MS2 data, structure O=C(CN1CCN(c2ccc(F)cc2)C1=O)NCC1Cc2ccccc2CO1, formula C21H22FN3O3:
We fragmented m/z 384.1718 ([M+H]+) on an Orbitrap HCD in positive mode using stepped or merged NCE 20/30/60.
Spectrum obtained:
44.0495	2	C2H6N+
56.0495	16	C3H6N+
122.0399	3	C7H5FN+
165.0821	3	C9H10FN2+
193.0770	100	C10H10FN2O+
221.0720	46	C11H10FN2O2+
384.1711	11	C21H23FN3O3+
